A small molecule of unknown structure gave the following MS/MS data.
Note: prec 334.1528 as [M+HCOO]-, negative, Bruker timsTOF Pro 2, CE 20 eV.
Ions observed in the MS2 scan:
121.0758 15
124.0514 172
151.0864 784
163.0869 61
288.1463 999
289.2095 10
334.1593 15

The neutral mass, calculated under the [M+HCOO]- assumption, is 334.1528 - 44.9982 = 289.1546 Da.
12 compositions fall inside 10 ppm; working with C14H19N5O2 (+2.5 ppm; RDBE 8).
Observed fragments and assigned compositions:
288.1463 C14H18N5O2-, loss of formic acid from the adduct (CH2O2)
163.0869 C9H11N2O-, loss of C6H9N3O3
151.0864 C8H11N2O-, loss of C7H9N3O3
124.0514 C5H6N3O-, loss of C10H14N2O3
Bond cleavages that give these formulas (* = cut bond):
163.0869 *CC1CCCOC1c1cn[nH]c1
151.0864 *C1CCCOC1c1cn[nH]c1
124.0514 *NC(=O)c1ccnn1C
Annotation: Cn1nccc1C(=O)NCC1CCCOC1c1cn[nH]c1, C14H19N5O2
